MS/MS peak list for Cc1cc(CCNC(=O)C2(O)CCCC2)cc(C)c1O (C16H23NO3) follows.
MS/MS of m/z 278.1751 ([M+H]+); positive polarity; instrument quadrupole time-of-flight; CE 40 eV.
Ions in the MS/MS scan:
DOMINANT: 149.097 [C10H13O+]
INTERMEDIATE: 91.055 [C7H7+], 93.071 [C7H9+], 105.071 [C8H9+], 116.063 [C9H8+], 121.102 [C9H13+], 131.086 [C10H11+], 147.081 [C10H11O+]
MINOR: 67.055 [C5H7+], 79.055 [C6H7+], 95.050 [C6H7O+], 103.055 [C8H7+], 119.086 [C9H11+], 129.070 [C10H9+], 134.073 [C9H10O+], 174.092 [C11H12NO+]
Ion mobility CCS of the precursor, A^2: 165.5
